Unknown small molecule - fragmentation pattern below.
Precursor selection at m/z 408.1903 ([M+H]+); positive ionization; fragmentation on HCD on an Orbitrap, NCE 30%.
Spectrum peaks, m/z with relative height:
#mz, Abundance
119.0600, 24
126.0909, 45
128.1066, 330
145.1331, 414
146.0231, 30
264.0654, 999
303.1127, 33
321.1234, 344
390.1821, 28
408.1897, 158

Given [M+H]+, one obtains M = 408.1903 - 1.0073 = 407.1830 Da.
Candidates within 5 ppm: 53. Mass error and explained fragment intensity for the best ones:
C13H31F2N5O3S2 -1.5 ppm, 93%
C18H26ClN7O2 -1.5 ppm, 99%
C15H29N5O6S -2.0 ppm, 97%
C23H25N3O4 -3.6 ppm, 99%
Coverage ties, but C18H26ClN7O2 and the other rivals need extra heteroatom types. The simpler C23H25N3O4 is right (-3.6 ppm; RDBE 13).
Fragment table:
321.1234 C19H17N2O3+, loss of morpholine (C4H9NO)
303.1127 C19H15N2O2+, loss of C4H11NO2
264.0654 C16H10NO3+, loss of C7H16N2O
146.0231 C8H4NO2+, loss of C15H22N2O2
145.1331 C7H17N2O+, loss of C16H9NO3
128.1066 C7H14NO+, loss of C16H12N2O3
126.0909 C7H12NO+, loss of C16H14N2O3
Annotation: c1cccc2cc(C(=O)Nc3ccccc3C(=O)NCCCN3CCOCC3)oc12, C23H25N3O4
